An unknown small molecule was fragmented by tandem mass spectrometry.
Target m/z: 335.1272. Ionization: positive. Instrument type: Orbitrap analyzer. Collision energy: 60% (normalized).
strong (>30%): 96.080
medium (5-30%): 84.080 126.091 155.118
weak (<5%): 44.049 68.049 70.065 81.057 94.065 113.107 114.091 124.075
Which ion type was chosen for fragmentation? [M+H]+
Formula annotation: C16H19ClN4O2
Report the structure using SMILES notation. CC(=O)NC1CCCN(Cc2nc(-c3ccc(Cl)cc3)no2)C1
